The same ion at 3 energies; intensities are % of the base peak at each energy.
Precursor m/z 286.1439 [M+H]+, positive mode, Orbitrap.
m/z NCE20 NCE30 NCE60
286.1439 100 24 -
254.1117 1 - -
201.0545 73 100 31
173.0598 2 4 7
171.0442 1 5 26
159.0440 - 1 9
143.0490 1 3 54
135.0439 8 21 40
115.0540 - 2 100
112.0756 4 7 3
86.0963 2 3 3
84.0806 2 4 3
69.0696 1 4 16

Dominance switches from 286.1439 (C17H20NO3+) to 115.0540 (C9H7+) across the collision energy range.
Question: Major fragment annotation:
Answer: 201.0545 C12H9O3+, 171.0442 C11H7O2+, 143.0490 C10H7O+, 135.0439 C8H7O2+, 115.0540 C9H7+, 69.0696 C5H9+
Question: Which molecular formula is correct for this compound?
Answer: C17H19NO3
Question: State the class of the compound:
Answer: Alkaloids and derivatives
Question: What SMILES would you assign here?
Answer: O1COc2ccc(C=CC=CC(=O)N3CCCCC3)cc21
Question: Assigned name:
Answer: piperine
